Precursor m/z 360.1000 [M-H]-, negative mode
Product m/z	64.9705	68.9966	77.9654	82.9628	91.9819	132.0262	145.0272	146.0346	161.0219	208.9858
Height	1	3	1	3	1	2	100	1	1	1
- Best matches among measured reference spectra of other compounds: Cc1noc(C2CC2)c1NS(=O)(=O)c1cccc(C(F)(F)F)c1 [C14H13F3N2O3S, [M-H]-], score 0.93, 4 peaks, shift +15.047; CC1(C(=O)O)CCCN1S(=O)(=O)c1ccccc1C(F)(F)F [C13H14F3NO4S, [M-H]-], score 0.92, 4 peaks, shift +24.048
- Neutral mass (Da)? 361.1072
- Which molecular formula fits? C15H18F3N3O2S
- Peak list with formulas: 145.0272 C7H4F3-; 68.9966 CF3-
- Translate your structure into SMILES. Cc1nn(C)c(C)c1CCNS(=O)(=O)c1ccccc1C(F)(F)F
- Instrument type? Bruker timsTOF Pro 2
- Energy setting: 60 eV
- CCS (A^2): 176.6
